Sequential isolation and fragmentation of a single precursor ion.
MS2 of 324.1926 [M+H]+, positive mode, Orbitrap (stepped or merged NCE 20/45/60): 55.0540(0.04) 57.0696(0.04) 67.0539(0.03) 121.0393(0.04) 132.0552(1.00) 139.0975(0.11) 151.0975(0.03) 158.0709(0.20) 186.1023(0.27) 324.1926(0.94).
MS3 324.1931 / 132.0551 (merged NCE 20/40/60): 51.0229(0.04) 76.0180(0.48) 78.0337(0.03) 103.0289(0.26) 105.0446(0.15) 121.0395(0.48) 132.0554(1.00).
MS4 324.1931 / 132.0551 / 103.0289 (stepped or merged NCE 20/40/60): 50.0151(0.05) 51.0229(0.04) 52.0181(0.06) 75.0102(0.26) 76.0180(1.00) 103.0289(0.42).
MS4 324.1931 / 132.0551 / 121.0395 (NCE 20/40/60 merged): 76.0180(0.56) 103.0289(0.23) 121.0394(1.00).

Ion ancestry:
C17H22N7+, minus C10H16N4 gives C7H6N3+, minus CH3N gives C6H3N2+
Formula	C17H21N7
Smiles	CN(C)c1cc(NC2CCN(c3cc(C#N)ccn3)CC2)ncn1
